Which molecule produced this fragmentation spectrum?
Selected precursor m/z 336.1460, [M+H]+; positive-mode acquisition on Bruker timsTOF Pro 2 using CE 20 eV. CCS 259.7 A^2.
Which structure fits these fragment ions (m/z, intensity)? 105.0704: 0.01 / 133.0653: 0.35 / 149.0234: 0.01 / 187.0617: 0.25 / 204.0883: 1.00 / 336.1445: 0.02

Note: [M+H]+ assumed; M = 336.1460 - 1.0073 = 335.1387 Da.
Formula: C18H17N5O2, +1.5 ppm, RDBE 13 (one of 48 candidates at 10 ppm).
Reading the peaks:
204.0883 C9H10N5O+, loss of C9H8O
187.0617 C9H7N4O+, loss of C9H11NO
133.0653 C9H9O+, loss of C9H9N5O
Cleaved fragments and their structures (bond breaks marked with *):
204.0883 *NC(=O)Nc1cnn(-c2ccccn2)c1
187.0617 *C(=O)Nc1cnn(-c2ccccn2)c1
133.0653 *C1c2ccccc2CC1O
Solution: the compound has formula C18H17N5O2 and SMILES C(=O)(Nc1cnn(-c2ccccn2)c1)NC1c2ccccc2CC1O.
